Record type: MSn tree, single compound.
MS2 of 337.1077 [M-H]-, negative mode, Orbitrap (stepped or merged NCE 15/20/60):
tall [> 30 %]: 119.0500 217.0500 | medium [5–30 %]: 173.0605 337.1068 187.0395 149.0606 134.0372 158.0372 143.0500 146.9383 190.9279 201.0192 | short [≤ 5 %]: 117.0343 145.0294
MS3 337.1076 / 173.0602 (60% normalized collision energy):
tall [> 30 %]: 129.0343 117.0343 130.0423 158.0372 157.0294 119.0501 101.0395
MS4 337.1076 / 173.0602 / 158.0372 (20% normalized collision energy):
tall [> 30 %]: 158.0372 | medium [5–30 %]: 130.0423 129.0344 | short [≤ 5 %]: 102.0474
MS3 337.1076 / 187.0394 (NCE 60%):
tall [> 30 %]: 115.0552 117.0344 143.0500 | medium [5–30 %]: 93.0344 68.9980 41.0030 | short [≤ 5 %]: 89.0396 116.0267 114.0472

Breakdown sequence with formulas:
C20H17O5-, minus C9H8O3 gives C11H9O2-, minus CH3 gives C10H6O2-
C20H17O5-, minus C9H10O2 gives C11H7O3-
1. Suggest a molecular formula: C20H18O5
2. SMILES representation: COc1cc(C=CC(=O)CC(=O)C=Cc2ccc(O)cc2)ccc1O
3. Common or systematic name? Demethoxycurcumin
